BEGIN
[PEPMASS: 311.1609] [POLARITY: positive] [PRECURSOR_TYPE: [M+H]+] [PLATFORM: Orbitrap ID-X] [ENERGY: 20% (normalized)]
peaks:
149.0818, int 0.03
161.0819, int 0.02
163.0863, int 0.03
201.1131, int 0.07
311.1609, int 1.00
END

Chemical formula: C16H18N6O. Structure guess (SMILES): Cc1ccc(=O)n(CC2CN(c3ncnc4cc(C)[nH]c34)C2)n1.
